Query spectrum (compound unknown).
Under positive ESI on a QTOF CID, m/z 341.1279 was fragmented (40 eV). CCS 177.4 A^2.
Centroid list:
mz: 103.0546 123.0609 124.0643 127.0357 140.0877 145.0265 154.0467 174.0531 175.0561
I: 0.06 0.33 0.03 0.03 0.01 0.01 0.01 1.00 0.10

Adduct [M+H]+ -> M = 341.1279 - 1.0073 = 340.1206 Da
Formula: C17H16F4N2O, +2.2 ppm, RDBE 9 (one of 72 candidates at 10 ppm).
Explained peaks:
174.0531 C8H7F3N+, loss of C9H10FNO
123.0609 C8H8F+, loss of C9H9F3N2O
103.0546 C8H7+, loss of C9H10F4N2O
Give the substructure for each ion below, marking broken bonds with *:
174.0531 *CNc1cccc(C(F)(F)F)c1
123.0609 *CCc1ccc(F)cc1
103.0546 *CCc1ccc(*)cc1
It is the C17H16F4N2O compound drawn as O=C(CNc1cccc(C(F)(F)F)c1)NCCc1ccc(F)cc1.
